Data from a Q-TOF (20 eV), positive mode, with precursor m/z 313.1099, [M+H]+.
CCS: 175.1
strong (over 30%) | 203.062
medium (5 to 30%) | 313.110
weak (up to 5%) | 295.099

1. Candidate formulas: C16H13FN4O2 (+1.2 ppm), C10H19Cl2FN6 (-1.9 ppm), C8H18ClFN8S (-6.9 ppm), C10H18ClFN4O4 (+8.2 ppm); 52 CHNOPSFCl formulas within 10 ppm
2. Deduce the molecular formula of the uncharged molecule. C16H13FN4O2
3. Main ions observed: 203.062 C11H8FN2O+
4. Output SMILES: Cc1c(C(=O)Nc2cccnc2O)cnn1-c1ccc(F)cc1
